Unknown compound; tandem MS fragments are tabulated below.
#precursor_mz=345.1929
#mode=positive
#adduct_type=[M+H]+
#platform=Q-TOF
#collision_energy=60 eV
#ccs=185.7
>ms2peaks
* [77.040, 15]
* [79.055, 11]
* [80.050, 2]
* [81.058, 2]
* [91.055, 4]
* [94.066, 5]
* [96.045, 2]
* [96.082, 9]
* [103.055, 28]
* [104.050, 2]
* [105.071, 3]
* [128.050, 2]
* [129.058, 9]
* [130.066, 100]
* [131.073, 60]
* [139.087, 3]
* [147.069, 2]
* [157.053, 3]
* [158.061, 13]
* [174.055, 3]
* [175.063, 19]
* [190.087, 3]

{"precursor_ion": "C18H25N4O3+", "formula": "C18H24N4O3", "groups": "ester, methoxy, secondary amine, urea, pyridine, pyrrolidine", "smiles": "COC(=O)c1ccc(CNC(=O)NCC23CC(CN2)C3)nc1C1CC1", "name": "methyl 6-({[({2-azabicyclo[2.1.1]hexan-1-yl}methyl)carbamoyl]amino}methyl)-2-cyclopropylpyridine-3-carboxylate"}
